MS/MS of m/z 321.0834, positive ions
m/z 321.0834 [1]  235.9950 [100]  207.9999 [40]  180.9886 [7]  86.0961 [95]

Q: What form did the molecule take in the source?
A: [M+H]+
Q: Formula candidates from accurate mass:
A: C14H16N4OS2 (-1.3 ppm), C9H16F3N2O5P (+3.8 ppm), C14H10F6N2 (+4.1 ppm); 40 CHNOPSFCl formulas within 5 ppm
Q: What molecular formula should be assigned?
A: C14H16N4OS2
Q: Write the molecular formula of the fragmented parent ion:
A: C14H17N4OS2+
Q: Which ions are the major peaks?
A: 235.9950 C9H6N3OS2+; 207.9999 C8H6N3S2+; 86.0961 C5H12N+
Q: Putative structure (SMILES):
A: c1nc2sc(C(c3ccsc3)N3CCCCC3)c(O)n2n1
Q: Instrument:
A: Orbitrap ID-X
Q: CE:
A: NCE 30
